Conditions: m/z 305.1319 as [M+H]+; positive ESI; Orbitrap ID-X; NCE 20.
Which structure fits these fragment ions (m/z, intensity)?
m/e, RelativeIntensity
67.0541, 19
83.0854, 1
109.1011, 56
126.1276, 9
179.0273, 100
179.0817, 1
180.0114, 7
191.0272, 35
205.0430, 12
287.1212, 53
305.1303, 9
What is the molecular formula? C16H20N2O2S. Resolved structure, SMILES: O=C(NCC(O)C1CCCCC1)c1nc2ccccc2s1.
